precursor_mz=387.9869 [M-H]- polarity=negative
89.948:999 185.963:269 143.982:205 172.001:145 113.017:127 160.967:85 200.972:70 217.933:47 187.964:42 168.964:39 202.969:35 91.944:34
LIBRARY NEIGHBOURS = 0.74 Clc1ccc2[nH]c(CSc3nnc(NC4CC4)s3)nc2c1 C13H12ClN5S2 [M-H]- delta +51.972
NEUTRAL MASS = 388.9939
CANDIDATE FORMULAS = C13H13Cl2N5OS2 (+0.8 ppm), C12H8ClF4NO7 (+4.2 ppm), C11H12ClF3N3O3PS (-9.2 ppm); 181 CHNOPSFCl formulas within 10 ppm
FORMULA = C13H13Cl2N5OS2
FRAGMENTS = 172.001 C5H6N3S2-; 160.967 C5H3Cl2N2-; 143.982 C4H4N2S2-
GROUPS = amide; thioether; pyridine; aryl chloride
SMILES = CC(Sc1nnc(NC2CC2)s1)C(=O)Nc1ncc(Cl)cc1Cl
INSTRUMENT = Bruker timsTOF Pro 2
COLLISION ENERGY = 40 eV
CCS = 184.8
